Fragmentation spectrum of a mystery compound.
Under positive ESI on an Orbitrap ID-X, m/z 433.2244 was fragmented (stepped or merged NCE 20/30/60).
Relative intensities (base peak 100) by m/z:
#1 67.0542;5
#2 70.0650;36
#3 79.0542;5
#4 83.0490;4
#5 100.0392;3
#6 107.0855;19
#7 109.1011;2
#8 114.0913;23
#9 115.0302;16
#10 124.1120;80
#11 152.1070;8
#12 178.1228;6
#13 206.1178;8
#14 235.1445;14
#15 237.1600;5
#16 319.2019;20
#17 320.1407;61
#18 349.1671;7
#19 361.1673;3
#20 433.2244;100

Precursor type [M+H]+; M(neutral) = 433.2244 - 1.0073 = 432.2171 Da.
Elemental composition C22H29FN4O4 (-0.4 ppm, RDBE 10), picked from 62 formulas within 5 ppm.
Given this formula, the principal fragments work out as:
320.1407 C16H19FN3O3+, loss of C6H11NO
319.2019 C18H27N2O3+, loss of C4H3FN2O
124.1120 C8H14N+, loss of C14H16FN3O4
115.0302 C4H4FN2O+, loss of C18H26N2O3
114.0913 C6H12NO+, loss of C16H18FN3O3
107.0855 C8H11+, loss of C14H19FN4O4
70.0650 C4H8N+, loss of C18H22FN3O4; pyrrolinium (proline/pyrrolidine immonium)
Taken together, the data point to O=C(C1CC(=O)N(C2CCOCC2)C1)N1CC2CCCC2(COc2ncc(F)cn2)C1 (C22H29FN4O4).
